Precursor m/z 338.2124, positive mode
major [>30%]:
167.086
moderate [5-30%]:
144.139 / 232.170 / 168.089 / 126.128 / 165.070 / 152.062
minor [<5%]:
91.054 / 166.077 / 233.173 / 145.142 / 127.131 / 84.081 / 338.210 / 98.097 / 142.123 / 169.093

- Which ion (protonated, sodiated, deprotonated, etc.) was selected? [M+H]+
- Exact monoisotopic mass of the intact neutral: 337.2042
- Which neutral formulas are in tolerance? C13H29FN5O2P (+2.5 ppm), C22H27NO2 (+2.8 ppm), C14H32ClN5S (-4.7 ppm), C12H31N7S2 (-9.2 ppm); 22 CHNOPSFCl formulas within 10 ppm
- Elemental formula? C22H27NO2
- Annotate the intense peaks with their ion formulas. 232.170 C15H22NO+, 167.086 C13H11+, 165.070 C13H9+, 144.139 C8H18NO+, 126.128 C8H16N+
- Name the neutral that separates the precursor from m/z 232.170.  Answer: C7H6O
- Give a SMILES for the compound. CCCC1(CO)CCN(C(=O)C(c2ccccc2)c2ccccc2)C1
- Which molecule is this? 1-[3-(hydroxymethyl)-3-propylpyrrolidin-1-yl]-2,2-diphenylethan-1-one
- Instrument: Bruker timsTOF Pro 2
- Energy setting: 40 eV
- CCS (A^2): 183.0
